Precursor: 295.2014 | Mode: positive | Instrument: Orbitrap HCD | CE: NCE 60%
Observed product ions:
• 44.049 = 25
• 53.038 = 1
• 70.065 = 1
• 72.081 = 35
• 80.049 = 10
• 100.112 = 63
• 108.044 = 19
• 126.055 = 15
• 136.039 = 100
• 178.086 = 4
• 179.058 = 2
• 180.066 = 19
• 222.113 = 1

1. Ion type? [M+H]+
2. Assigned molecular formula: C16H26N2O3
3. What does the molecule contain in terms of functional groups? ester, tertiary amine, aniline nitrogen, benzene ring
4. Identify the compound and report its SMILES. CCCOc1ccc(C(=O)OCCN(CC)CC)cc1N
5. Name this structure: proparacaine
